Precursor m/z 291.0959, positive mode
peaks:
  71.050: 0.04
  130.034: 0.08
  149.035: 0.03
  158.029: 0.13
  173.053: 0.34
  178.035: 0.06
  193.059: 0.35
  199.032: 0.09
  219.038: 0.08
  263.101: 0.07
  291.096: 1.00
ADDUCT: [M+H]+
FORMULA: C12H13F3N2O3
PRECURSOR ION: C12H14F3N2O3+
SMILES: COc1cc(C(F)(F)F)ncc1NC(=O)C1CCCO1
INSTRUMENT: Bruker timsTOF Pro 2
COLLISION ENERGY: 20/40/60 eV combined
CCS: 160.9
